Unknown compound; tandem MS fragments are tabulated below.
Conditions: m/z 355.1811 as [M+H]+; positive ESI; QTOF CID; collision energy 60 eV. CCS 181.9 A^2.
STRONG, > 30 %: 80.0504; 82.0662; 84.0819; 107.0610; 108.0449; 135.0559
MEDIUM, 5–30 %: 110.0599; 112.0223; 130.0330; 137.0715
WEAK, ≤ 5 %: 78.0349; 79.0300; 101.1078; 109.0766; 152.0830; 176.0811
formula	C16H26N4O3S
name	4-ethyl-N-[1-(2-methylpropane-2-sulfonyl)piperidin-4-yl]pyrimidine-5-carboxamide
smiles	CCc1ncncc1C(=O)NC1CCN(S(=O)(=O)C(C)(C)C)CC1
